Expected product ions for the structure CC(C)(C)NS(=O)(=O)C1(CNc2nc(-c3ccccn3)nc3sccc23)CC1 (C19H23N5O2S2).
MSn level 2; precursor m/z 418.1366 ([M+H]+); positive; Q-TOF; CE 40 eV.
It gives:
(212.028 | 2)[C11H6N3S+] (228.047 | 2) (229.055 | 9)[C11H9N4S+] (241.055 | 4)[C12H9N4S+] (281.086 | 13)[C15H13N4S+] (362.074 | 100)[C15H16N5O2S2+] (364.071 | 11) (418.136 | 4)[C19H24N5O2S2+]
CCS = 195.7
